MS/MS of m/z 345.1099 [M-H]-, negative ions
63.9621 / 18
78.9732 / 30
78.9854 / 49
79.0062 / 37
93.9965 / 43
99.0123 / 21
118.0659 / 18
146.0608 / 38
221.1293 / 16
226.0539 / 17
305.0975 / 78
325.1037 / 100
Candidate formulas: C12H21F3N2O4S (-0.7 ppm), C14H19FN2O7 (-1.3 ppm), C13H25F2O4PS (-2.2 ppm), C12H19ClN6O4 (+4.5 ppm); 42 CHNOPSFCl formulas within 5 ppm. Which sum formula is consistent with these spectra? C12H21F3N2O4S. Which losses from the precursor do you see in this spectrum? FH (hydrogen fluoride) to 325.1037. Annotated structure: COC1(CNC(=O)CCC(F)(F)F)CCN(S(C)(=O)=O)CC1. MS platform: Orbitrap ID-X, MSn scans merged into one pseudo-MS2. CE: stepped or merged NCE 20/30/40/60.
